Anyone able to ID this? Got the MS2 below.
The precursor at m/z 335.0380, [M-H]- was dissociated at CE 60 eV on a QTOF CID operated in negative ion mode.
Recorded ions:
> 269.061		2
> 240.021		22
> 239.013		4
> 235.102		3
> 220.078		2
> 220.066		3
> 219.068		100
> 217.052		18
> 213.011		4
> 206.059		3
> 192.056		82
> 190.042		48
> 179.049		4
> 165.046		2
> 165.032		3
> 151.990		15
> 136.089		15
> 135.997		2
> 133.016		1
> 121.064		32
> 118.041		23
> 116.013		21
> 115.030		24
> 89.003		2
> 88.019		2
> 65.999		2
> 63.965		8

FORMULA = C14H13ClN4O2S
SMILES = c1(C#N)ccc(S(=O)(=O)Nc2cccnc2N(C)C)c(Cl)c1
